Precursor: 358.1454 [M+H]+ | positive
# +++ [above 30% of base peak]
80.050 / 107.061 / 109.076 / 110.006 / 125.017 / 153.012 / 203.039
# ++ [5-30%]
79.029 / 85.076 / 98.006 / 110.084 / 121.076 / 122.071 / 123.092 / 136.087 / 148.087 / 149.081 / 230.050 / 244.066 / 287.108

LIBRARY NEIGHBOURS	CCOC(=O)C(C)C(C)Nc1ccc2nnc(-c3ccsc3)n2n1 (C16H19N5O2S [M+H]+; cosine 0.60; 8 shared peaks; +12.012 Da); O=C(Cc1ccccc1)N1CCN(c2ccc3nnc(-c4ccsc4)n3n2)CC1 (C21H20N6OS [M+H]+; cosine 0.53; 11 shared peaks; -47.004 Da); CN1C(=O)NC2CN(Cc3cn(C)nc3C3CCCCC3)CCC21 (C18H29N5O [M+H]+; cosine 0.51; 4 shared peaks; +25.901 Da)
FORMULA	C16H19N7OS
FRAGMENTS	203.039 C9H7N4S+; 109.076 C6H9N2+; 107.061 C6H7N2+
SMILES	N1(c2ccc3nnc(-c4ccsc4)n3n2)CCN(C(=O)NCC)CC1
INSTRUMENT	Bruker timsTOF Pro 2
COLLISION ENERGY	60 eV
CCS	186.3
